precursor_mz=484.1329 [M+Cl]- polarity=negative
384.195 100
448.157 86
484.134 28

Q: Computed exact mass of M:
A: 449.1621
Q: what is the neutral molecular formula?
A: C21H27N3O6S
Q: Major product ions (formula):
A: 448.157 C21H26N3O6S-; 384.195 C21H26N3O4-
Q: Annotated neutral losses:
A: ClH (hydrogen chloride) to 448.157
Q: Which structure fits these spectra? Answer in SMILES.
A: CCOc1cc(C(=O)Nc2ccc3c(c2)N(C)S(=O)(=O)N3C)cc(OCC)c1OCC
Q: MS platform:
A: Orbitrap ID-X
Q: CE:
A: NCE 15%
